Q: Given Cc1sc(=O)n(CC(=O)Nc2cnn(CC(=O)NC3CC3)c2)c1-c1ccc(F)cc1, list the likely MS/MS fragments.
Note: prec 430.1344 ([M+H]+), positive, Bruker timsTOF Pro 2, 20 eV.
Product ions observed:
181.109 = 23 [C8H13N4O+], 194.044 = 62 [C10H9FNS+], 222.039 = 682 [C11H9FNOS+], 250.034 = 999 [C12H9FNO2S+], 345.083 = 20 [C16H14FN4O2S+], 430.135 = 306 [C20H21FN5O3S+]
Collision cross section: 212.7
